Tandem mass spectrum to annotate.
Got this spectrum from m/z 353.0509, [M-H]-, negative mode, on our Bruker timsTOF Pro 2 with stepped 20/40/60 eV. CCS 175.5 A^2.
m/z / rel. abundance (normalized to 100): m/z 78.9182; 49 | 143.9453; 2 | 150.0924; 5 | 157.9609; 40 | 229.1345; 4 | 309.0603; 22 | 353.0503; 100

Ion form [M-H]-; neutral M computed as 353.0509 + 1.0073 = 354.0582.
Elemental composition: C15H19BrN2O3, +0.8 ppm, RDBE 7.
Fragment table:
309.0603 C14H18BrN2O-, loss of carbon dioxide (CO2)
229.1345 C14H17N2O-, loss of CHBrO2
157.9609 C5H5BrN-, loss of C10H13NO3
150.0924 C9H12NO-, loss of C6H6BrNO2
78.9182 Br-, loss of C15H18N2O3; bromide
Our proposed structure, Cn1cc(Br)cc1C(=O)N1C(C(=O)O)CC2CCCCC21, matches the formula C15H19BrN2O3.
